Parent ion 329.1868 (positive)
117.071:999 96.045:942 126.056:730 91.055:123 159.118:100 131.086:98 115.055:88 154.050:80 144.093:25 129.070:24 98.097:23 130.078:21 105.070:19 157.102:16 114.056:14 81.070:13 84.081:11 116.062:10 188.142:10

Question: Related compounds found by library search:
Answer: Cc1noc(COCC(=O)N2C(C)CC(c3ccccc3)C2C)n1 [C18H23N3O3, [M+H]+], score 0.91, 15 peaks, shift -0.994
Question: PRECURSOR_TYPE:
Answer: [M+H]+
Question: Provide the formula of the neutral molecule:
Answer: C19H24N2O3
Question: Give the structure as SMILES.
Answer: Cc1cc(COCC(=O)N2CC(C)(C)CC2c2ccccc2)no1
Question: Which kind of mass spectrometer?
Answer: Bruker timsTOF Pro 2
Question: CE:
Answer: 40 eV
Question: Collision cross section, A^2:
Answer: 179.9
